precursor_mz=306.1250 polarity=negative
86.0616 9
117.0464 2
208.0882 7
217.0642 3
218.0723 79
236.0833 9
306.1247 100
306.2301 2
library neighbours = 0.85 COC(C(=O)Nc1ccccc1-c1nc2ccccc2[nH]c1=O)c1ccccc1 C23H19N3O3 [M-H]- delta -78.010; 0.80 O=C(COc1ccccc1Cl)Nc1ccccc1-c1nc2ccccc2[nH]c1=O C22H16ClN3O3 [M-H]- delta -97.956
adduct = [M-H]-
candidate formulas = C18H17N3O2 (+0.7 ppm), C13H20F3N3S (-2.4 ppm), C12H23Cl2N5 (-2.5 ppm), C12H19F2N3O4 (-6.8 ppm); 30 CHNOPSFCl formulas within 10 ppm
formula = C18H17N3O2
fragments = 236.0833 C14H10N3O-, 218.0723 C14H8N3-, 208.0882 C13H10N3-, 86.0616 C4H8NO-
smiles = CC(C)C(=O)Nc1ccccc1-c1nc2ccccc2[nH]c1=O
instrument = Bruker timsTOF Pro 2
collision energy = 20/40/60 eV combined
ccs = 175.1
